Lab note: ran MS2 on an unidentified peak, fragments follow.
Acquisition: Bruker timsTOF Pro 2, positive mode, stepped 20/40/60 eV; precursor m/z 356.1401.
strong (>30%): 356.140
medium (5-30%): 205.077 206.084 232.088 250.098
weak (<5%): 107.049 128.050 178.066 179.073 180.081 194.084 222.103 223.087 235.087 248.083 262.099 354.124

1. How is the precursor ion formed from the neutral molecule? [M+H]+
2. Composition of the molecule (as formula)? C22H17N3O2
3. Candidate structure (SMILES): c1cccc2nc(-c3ccncc3)cc(C(=O)NCc3ccc(O)cc3)c12
